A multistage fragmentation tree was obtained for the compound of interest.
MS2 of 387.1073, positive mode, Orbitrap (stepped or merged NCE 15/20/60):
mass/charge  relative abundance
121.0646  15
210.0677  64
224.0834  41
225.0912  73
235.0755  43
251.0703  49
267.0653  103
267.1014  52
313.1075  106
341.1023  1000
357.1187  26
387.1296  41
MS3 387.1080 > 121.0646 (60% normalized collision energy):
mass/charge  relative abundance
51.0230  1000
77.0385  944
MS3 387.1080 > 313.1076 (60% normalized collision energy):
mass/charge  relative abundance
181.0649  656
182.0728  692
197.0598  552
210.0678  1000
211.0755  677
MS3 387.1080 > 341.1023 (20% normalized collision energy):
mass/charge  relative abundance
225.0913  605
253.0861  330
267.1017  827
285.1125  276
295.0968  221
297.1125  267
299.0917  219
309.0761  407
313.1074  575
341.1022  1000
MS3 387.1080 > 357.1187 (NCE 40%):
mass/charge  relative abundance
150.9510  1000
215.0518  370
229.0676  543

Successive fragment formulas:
C20H19O8+ -(C2H2O3)-> C18H17O5+
C20H19O8+ -(CH2O2)-> C19H17O6+
Adduct: [M+H]+
Formula: C20H18O8
Smiles: COc1cc(-c2ccc(O)cc2)c(OC)c(O)c1C1=CC(=O)OC1CC(=O)O
Name: Terphenolide
